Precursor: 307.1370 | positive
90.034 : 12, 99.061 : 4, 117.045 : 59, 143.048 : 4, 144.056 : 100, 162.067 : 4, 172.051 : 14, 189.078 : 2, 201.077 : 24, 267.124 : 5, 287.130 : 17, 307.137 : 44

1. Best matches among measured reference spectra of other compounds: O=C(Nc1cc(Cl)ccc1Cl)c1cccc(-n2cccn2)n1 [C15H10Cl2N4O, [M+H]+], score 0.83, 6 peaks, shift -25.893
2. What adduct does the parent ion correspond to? [M+H]+
3. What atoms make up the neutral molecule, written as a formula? C15H16F2N4O
4. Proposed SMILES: CC1CN(C(=O)c2cccc(-n3cccn3)n2)CCC1(F)F
5. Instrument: Bruker timsTOF Pro 2
6. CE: stepped 20/40/60 eV
7. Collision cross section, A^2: 169.2
